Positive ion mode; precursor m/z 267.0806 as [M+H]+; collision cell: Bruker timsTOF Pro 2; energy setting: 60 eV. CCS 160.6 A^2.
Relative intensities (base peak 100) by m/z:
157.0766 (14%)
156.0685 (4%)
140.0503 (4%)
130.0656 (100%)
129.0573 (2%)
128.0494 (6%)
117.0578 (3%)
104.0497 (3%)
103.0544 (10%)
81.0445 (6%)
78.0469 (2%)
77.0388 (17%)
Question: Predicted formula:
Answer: C12H14N2O3S
Question: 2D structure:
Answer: O=S(=O)(CCO)Cc1cnn(-c2ccccc2)c1
Question: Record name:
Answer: 2-[(1-phenyl-1H-pyrazol-4-yl)methanesulfonyl]ethan-1-ol
